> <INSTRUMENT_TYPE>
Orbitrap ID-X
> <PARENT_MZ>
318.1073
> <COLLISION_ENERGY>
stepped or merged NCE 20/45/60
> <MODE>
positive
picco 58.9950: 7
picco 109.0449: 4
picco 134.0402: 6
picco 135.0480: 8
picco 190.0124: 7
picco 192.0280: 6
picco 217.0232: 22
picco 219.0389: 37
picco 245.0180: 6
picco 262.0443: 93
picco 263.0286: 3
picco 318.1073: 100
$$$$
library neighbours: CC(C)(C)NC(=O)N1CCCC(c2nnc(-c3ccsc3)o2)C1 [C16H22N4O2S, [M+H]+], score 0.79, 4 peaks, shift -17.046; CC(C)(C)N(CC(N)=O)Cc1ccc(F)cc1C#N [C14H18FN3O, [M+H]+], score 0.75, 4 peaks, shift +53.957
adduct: [M+H]+
neutral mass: 317.0998
formula: C16H16FN3OS
neutral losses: C4H8 (butene) to 262.0443
smiles: CC(C)(C)NC(=O)c1csc2nc(-c3ccc(F)cc3)cn12
